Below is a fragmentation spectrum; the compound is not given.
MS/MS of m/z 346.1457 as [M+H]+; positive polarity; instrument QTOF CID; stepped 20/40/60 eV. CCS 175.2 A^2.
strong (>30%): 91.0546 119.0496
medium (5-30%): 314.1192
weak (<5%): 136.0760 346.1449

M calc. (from [M+H]+): 346.1457 - 1.0073 = 345.1384 Da
Exam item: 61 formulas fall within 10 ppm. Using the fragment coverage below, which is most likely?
C16H21F2NO5 -1.0 ppm, 100%
C19H20FNO4 +2.3 ppm, 100%
C11H19N7O6 -3.6 ppm, 100%
C22H19NO3 +5.6 ppm, 100%
The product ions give C19H20FNO4 and C11H19N7O6 the same support; formula: C19H20FNO4 (+2.3 ppm, RDBE 10).
Explaining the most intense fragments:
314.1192 C18H17FNO3+, loss of methanol (CH4O)
119.0496 C8H7O+, loss of C11H14FNO3
91.0546 C7H7+, loss of C12H14FNO4; benzyl/tropylium
Annotation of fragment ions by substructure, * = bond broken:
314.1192 *C(=O)C(CNC(=O)c1ccccc1C)Cc1ccc(O)c(F)c1
119.0496 *C(=O)c1ccccc1C
91.0546 *c1ccccc1C
Match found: C19H20FNO4 / COC(=O)C(CNC(=O)c1ccccc1C)Cc1ccc(O)c(F)c1
